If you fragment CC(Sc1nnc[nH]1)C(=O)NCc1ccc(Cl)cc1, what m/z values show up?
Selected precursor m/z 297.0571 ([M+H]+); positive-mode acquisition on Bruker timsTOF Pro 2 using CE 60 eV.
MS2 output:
m/z (Th)             Relative intensity % label
==============================================================
70.040               3                    C2H4N3+
89.039               33                   C7H5+
99.000               14
102.013              6                    C2H4N3S+
125.016              100                  C7H6Cl+
128.029              12                   C4H6N3S+
CCS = 172.0
